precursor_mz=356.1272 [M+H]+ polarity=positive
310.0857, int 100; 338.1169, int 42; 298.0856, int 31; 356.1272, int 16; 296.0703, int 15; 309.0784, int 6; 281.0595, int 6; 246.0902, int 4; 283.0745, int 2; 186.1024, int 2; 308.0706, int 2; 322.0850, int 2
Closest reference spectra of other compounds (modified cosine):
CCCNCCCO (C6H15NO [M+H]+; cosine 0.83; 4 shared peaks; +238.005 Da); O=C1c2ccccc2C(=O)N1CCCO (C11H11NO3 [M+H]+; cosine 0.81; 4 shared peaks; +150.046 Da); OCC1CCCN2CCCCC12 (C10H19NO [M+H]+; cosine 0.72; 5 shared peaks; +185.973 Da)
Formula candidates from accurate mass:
C18H18ClN5O (-0.2 ppm), C10H19ClF5N5O (+0.3 ppm), C14H23ClFNO6 (+0.4 ppm), C15H21N3O5S (-0.8 ppm), C14H19FN5O3P (-2.9 ppm); 40 CHNOPSFCl formulas within 5 ppm
What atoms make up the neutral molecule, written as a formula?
C18H18ClN5O
Molecule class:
Benzenoids > Benzene and substituted derivatives > Aniline and substituted anilines
Molecular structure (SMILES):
c1(NCCCO)cc(-c2ccnc(Nc3cccc(Cl)c3)n2)ccn1
Which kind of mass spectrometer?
Orbitrap ID-X
Collision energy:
45% (normalized)
